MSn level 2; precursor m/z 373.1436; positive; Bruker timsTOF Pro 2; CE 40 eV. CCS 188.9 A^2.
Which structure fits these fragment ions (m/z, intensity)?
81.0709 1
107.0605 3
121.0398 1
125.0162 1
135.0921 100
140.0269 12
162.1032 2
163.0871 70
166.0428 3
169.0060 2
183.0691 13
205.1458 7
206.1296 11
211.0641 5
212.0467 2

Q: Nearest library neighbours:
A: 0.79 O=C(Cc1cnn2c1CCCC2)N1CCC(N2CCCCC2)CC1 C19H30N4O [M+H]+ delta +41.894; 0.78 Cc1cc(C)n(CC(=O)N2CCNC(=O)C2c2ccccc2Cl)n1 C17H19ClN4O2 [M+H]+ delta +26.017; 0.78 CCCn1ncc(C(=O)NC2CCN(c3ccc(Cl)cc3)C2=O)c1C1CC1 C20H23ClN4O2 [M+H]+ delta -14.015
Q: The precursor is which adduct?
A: [M+H]+
Q: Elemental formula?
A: C19H21ClN4O2
Q: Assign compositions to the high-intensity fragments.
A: 206.1296 C11H16N3O+; 183.0691 C9H12ClN2+; 163.0871 C9H11N2O+; 140.0269 C7H7ClN+; 135.0921 C8H11N2+
Q: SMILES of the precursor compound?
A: C1CCCc2[nH]nc(CC(=O)N3CCNC(=O)C3c3ccccc3Cl)c21
Q: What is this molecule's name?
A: 3-(2-chlorophenyl)-4-[2-(4,5,6,7-tetrahydro-1H-indazol-3-yl)acetyl]piperazin-2-one
